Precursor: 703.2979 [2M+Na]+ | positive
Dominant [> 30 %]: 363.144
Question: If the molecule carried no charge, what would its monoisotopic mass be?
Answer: 340.1535
Question: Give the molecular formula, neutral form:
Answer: C18H20N4O3
Question: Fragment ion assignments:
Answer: 363.144 C18H20N4NaO3+
Question: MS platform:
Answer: Bruker timsTOF Pro 2
Question: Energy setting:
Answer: 20/40/60 eV combined
Question: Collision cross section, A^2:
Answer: 293.9
